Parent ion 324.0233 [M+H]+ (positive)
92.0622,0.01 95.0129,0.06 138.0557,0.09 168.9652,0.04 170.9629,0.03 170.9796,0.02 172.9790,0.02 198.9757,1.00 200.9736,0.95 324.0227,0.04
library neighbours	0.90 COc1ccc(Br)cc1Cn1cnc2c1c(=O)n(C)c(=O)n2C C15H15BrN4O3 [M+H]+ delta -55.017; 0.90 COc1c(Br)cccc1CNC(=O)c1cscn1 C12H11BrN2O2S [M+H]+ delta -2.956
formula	C14H14BrNO3
smiles	COc1ccc(Br)cc1CN(C)C(=O)c1ccco1
name	N-[(5-bromo-2-methoxyphenyl)methyl]-N-methylfuran-2-carboxamide
instrument	Bruker timsTOF Pro 2
collision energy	20 eV
ccs	161.6
